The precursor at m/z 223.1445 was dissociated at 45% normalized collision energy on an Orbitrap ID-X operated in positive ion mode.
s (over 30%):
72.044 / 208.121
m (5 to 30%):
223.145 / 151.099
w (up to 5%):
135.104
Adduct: [M]+
Formula: C12H19N2O2+
Fragments: 208.121 C11H16N2O2+; 151.099 C9H13NO+; 72.044 C3H6NO+
Class: Phenoxy compounds
Groups: quaternary ammonium; carbamate; benzene ring
Smiles: CN(C)C(=O)Oc1cccc([N+](C)(C)C)c1
Name: Neostigmine
